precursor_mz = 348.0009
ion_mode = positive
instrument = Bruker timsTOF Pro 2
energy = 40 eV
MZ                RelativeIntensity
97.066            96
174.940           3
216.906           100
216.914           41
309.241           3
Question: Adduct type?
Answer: [M+H]+
Question: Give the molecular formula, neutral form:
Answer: C13H15BrClNO3
Question: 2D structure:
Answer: CC1OCCC1(O)CNC(=O)c1ccc(Br)cc1Cl
